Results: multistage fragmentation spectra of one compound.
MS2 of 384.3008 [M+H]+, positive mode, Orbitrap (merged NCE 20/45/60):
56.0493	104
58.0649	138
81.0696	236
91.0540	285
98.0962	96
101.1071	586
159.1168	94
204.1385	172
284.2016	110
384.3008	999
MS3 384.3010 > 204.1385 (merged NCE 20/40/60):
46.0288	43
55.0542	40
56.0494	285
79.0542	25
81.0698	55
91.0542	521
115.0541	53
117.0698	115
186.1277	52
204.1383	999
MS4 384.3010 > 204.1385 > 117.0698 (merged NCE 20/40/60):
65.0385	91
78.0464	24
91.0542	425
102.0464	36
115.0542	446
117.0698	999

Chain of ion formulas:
C24H38N3O+ -(C11H20N2)-> C13H18NO+ -(C4H9NO)-> C9H9+
- Neutral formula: C24H37N3O
- Proposed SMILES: CN1CCN(C2CCC(NC(=O)C3CCC(c4ccccc4)CC3)CC2)CC1
